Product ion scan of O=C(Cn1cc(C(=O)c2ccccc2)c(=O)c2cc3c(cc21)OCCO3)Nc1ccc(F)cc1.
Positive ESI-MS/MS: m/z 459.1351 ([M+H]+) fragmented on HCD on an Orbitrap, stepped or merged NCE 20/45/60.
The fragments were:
- strong (> 30 %): 248.0549,459.1352,230.0445,124.0553,399.0991
- medium (5–30 %): 381.0886,109.0444,105.0331,242.0446,162.0547,190.0496,308.0922,229.0367,188.0338,247.0472,202.0495
